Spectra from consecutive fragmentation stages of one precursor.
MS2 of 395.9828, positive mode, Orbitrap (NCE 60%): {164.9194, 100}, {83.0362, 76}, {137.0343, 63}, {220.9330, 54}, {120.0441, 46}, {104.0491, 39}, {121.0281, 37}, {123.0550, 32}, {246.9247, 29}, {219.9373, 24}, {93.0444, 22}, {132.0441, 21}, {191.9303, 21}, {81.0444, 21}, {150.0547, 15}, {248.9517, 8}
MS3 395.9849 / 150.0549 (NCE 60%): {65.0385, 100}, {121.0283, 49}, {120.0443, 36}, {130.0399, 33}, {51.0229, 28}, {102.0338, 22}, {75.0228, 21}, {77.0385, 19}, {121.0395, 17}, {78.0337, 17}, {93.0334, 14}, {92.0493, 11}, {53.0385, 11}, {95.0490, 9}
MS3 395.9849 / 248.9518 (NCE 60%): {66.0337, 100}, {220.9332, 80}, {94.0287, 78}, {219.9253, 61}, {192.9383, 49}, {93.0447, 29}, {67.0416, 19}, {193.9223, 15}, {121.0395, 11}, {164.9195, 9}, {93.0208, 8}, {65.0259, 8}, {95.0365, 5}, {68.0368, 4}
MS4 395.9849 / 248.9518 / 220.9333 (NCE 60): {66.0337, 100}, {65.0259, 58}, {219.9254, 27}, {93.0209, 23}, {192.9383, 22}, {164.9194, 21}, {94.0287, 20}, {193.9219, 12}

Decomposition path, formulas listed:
C14H11IN3O3+, minus C6H3IN2O gives C8H8NO2+
C14H11IN3O3+, minus C8H5NO2 gives C6H6IN2O+, minus CH2N gives C5H4INO+
{"adduct": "[M+H]+", "formula": "C14H10IN3O3", "smiles": "c1cccc(C#N)c1OCC(=O)NN=Cc1ccc(I)o1", "name": "2-(2-cyanophenoxy)-N'-[(5-iodo-2-furyl)methylene]acetohydrazide"}
